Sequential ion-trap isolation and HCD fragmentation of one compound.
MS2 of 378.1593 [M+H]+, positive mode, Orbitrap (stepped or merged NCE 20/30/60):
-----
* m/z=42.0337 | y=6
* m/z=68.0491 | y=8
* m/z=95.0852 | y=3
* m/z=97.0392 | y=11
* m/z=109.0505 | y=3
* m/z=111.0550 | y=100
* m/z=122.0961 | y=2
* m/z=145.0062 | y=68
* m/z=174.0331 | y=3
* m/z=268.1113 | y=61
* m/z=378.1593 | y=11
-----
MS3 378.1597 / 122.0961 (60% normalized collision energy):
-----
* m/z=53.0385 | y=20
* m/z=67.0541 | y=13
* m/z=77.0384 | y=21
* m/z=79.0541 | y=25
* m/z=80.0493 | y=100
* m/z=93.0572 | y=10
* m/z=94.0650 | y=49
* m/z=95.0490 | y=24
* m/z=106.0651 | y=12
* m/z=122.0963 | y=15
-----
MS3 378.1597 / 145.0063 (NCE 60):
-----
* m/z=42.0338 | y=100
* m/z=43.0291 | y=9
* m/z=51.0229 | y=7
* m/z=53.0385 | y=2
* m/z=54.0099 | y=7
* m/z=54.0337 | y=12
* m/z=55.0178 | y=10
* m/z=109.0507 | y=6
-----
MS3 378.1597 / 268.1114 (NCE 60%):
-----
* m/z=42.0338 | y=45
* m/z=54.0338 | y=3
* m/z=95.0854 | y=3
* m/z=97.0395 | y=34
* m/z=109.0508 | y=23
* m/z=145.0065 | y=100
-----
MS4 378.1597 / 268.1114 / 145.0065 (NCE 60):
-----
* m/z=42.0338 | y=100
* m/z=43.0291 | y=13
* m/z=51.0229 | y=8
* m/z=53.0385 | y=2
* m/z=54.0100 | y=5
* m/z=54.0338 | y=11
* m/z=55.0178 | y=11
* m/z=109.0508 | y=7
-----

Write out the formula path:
C17H24N5O3S+, minus C9H12N4O3S gives C8H12N+
C17H24N5O3S+, minus C13H19N3O gives C4H5N2O2S+
C17H24N5O3S+, minus C5H6N2O gives C12H18N3O2S+, minus C8H13N gives C4H5N2O2S+
FORMULA	C17H23N5O3S
SMILES	Cc1ccnc(OCC23CCCC2CN(S(=O)(=O)c2cnn(C)c2)C3)n1
